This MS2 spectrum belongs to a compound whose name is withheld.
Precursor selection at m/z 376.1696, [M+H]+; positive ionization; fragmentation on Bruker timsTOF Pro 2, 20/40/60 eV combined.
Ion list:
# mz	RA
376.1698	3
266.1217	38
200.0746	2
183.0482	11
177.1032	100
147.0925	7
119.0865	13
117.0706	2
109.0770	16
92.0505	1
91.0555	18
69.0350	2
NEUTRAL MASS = 375.1617
FORMULA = C19H25N3O3S
RDBE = 9
SMILES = CCCc1ccc(S(=O)(=O)NC2(c3noc(C4CC4)n3)CCCC2)cc1
